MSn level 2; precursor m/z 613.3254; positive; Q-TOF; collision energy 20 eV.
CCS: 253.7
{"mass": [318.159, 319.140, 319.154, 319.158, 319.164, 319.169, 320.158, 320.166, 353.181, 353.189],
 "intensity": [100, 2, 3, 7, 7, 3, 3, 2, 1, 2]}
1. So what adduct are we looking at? [2M+Na]+
2. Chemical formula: C18H21N3O
3. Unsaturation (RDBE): 10
